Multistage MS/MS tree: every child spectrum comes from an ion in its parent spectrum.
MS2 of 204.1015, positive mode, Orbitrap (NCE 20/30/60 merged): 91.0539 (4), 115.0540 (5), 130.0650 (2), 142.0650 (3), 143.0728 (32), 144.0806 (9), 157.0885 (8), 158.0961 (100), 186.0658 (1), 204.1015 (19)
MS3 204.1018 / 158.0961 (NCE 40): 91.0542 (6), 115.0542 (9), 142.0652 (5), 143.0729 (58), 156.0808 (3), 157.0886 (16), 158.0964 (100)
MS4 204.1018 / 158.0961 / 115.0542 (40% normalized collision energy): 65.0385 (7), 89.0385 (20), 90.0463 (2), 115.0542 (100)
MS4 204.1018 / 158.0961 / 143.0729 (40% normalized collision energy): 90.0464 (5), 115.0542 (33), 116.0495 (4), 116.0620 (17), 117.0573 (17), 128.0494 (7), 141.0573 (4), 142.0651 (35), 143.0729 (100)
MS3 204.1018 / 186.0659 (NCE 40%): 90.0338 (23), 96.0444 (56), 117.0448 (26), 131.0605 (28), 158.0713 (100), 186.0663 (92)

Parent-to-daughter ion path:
C12H14NO2+, minus CH2O2 gives C11H12N+, minus C2H5N gives C9H7+
C12H14NO2+, minus CH2O2 gives C11H12N+, minus CH3 gives C10H9N+
Ion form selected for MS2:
[M+H]+
Determine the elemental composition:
C12H13NO2
Structure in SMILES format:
c1(C)ccc2[nH]c(C)c(CC(=O)O)c2c1
